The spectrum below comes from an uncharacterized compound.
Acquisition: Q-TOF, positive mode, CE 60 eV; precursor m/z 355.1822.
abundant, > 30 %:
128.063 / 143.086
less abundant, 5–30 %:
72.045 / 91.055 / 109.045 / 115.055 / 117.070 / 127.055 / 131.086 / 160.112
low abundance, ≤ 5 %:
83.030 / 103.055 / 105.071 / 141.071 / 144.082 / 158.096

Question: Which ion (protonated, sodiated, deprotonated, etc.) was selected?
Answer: [M+H]+
Question: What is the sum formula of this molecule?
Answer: C21H23FN2O2
Question: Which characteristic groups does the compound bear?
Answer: amide, benzene ring, piperidine, aryl fluoride
Question: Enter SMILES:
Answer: CC(=O)N1CCC(C(=O)NCc2ccccc2F)(c2ccccc2)CC1
